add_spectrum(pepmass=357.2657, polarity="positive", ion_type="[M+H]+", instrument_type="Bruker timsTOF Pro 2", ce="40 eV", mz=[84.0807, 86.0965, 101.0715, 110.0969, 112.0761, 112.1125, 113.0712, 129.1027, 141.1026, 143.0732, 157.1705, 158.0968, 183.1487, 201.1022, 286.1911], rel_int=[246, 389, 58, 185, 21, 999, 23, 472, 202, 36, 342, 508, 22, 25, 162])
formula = C21H32N4O
name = 3-ethyl-1-[2-(6-methyl-1H-indol-3-yl)ethyl]-3-[3-(pyrrolidin-1-yl)propyl]urea
smiles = O=C(NCCc1c[nH]c2cc(C)ccc12)N(CC)CCCN1CCCC1
